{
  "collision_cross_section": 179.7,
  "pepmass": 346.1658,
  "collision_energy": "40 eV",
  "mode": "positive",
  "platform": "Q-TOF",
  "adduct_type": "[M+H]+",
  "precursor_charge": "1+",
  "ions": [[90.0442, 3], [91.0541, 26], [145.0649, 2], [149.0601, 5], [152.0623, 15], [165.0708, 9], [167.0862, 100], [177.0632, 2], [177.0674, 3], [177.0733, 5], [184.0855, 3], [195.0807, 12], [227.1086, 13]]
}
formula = C19H23NO5
smiles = COc1cc(CNC(=O)C(C)(O)CO)ccc1OCc1ccccc1
